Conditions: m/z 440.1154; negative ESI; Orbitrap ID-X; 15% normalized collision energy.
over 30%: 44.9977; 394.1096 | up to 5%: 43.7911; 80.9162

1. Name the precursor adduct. [M+HCOO]-
2. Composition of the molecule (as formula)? C19H23Cl2N3O2
3. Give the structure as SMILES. O=C1CC(C2CCCCN2C(=O)NC2CCc3c2ccc(Cl)c3Cl)CN1
